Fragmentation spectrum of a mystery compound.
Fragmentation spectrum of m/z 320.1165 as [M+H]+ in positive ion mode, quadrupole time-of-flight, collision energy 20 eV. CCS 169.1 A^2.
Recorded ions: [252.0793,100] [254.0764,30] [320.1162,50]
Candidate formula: C16H18ClN3O2. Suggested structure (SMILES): O=C(NCCCn1ccnc1)C1COc2ccc(Cl)cc2C1.
